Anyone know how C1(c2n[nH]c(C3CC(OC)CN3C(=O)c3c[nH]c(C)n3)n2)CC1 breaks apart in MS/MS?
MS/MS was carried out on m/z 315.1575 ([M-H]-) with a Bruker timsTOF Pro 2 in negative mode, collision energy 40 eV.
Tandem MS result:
mass: 81.0464,124.0516,147.0809,148.0884,158.0726,173.0839,175.0994,190.0985,207.1257
Relative: 11,22,2,47,14,7,50,3,100
ann: C4H5N2-,C5H6N3O-,-,C8H10N3-,C9H8N3-,C9H9N4-,C9H11N4-,C10H12N3O-,C10H15N4O-
CCS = 178.3
